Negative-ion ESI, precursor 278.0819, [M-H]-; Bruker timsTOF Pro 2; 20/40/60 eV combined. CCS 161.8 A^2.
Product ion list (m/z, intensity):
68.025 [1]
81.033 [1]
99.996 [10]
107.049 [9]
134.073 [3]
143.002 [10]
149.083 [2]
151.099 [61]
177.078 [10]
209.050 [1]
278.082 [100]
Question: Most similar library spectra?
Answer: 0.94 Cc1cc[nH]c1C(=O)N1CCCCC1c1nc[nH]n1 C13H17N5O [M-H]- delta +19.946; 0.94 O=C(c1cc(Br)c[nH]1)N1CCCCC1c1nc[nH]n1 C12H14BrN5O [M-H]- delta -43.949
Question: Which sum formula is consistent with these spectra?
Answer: C12H14ClN5O
Question: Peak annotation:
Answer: 177.078 C8H9N4O-, 151.099 C7H11N4-, 143.002 C5H4ClN2O-, 134.073 C7H8N3-, 99.996 C4H3ClN-
Question: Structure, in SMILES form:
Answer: O=C(c1cc(Cl)c[nH]1)N1CCCCC1c1nc[nH]n1
